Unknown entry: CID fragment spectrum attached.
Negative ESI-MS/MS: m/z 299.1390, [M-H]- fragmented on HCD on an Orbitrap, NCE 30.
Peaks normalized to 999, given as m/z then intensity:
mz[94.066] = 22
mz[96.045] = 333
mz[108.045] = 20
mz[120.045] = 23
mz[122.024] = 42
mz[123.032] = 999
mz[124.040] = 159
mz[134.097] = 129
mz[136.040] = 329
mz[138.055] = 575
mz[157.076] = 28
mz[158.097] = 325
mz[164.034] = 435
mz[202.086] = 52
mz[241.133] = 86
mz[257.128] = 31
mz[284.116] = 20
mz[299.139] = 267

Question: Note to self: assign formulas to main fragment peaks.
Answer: 164.034 C8H6NO3-, 138.055 C7H8NO2-, 123.032 C6H5NO2-
Question: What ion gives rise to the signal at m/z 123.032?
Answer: C6H5NO2-
Question: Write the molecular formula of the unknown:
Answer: C17H20N2O3
Question: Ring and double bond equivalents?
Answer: 9
Question: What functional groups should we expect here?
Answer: amide; benzene ring; pyridine
Question: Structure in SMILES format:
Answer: Cc1[nH]ccc(=O)c1OCC(=O)Nc1ccc(C(C)C)cc1
